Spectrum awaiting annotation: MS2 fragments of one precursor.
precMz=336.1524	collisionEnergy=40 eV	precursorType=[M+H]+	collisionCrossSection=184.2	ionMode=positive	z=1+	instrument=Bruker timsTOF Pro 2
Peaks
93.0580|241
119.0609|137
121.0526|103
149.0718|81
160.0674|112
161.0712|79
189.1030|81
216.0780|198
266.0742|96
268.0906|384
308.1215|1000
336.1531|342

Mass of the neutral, [M+H]+ basis: 336.1524 - 1.0073 = 335.1451 Da
10 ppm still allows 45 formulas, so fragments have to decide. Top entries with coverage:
C10H19F2N9S -0.3 ppm, 100%
C12H17N9O3 -0.9 ppm, 100%
C17H19F2N3O2 +1.8 ppm, 100%
C12H20ClF2N7 +4.3 ppm, 100%
Explained-intensity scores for C17H19F2N3O2 and C12H17N9O3 are indistinguishable; the molecular formula is C17H19F2N3O2 (+1.8 ppm, RDBE 9).
Peak-by-peak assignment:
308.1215 C15H16F2N3O2+, loss of ethylene (C2H4)
268.0906 C12H12F2N3O2+, loss of C5H8
266.0742 C12H10F2N3O2+, loss of C5H10
216.0780 C11H10N3O2+, loss of C6H10F2
161.0712 C9H9N2O+, loss of C8H11F2NO
119.0609 C7H7N2+, loss of C10H13F2NO2
Pieces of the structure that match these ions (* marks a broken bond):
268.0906 *N(CC(F)F)C(=O)c1coc(-c2ccnc(C)c2)n1
266.0742 *N(CC(F)F)C(=O)c1coc(-c2ccnc(C)c2)n1
161.0712 *c1coc(-c2ccnc(C)c2)n1
The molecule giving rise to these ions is Cc1cc(-c2nc(C(=O)N(CC(F)F)CC3CCC3)co2)ccn1 (C17H19F2N3O2).
